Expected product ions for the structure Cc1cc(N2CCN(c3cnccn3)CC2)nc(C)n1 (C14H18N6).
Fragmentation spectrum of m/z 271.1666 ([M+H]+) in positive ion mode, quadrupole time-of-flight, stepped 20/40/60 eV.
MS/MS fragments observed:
| 质荷比 | 相对强度 | 归属 |
| ---: | ---: | ---: |
| 79.0296 | 7 | C4H3N2+ |
| 83.0609 | 3 | C4H7N2+ |
| 109.0765 | 7 | C6H9N2+ |
| 123.0902 | 7 |  |
| 148.0873 | 29 | C8H10N3+ |
| 150.1030 | 22 | C8H12N3+ |
| 271.1680 | 100 | C14H19N6+ |
Ion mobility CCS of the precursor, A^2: 168.4
